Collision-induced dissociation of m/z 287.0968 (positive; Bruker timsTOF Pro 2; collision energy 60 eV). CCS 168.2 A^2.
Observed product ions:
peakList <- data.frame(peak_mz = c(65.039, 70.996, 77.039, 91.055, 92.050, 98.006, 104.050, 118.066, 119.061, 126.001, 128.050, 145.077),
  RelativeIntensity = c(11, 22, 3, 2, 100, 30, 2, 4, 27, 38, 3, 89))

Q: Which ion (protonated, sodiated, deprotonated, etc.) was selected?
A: [M+H]+
Q: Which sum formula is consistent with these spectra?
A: C14H14N4OS
Q: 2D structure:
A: c12ccccc1nc(C(C)NC(=O)c1scnc1C)[nH]2
